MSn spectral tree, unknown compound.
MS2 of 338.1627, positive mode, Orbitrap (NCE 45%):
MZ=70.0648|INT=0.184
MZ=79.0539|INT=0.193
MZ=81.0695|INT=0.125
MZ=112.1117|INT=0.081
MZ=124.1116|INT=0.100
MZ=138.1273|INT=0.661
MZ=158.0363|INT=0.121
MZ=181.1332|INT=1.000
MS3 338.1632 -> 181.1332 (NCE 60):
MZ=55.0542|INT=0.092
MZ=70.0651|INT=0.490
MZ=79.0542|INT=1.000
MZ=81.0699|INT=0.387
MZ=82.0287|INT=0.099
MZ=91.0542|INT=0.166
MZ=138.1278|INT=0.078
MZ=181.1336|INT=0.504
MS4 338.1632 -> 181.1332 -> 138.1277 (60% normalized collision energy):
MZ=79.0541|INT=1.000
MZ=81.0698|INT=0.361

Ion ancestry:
C17H25ClN3O2+ -(C7H8ClNO)-> C10H17N2O+ -(CHNO)-> C9H16N+
ADDUCT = [M+H]+
FORMULA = C17H24ClN3O2
SMILES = COc1ccc(Cl)cc1NC(=O)NC1CC2CCCC(C1)N2C
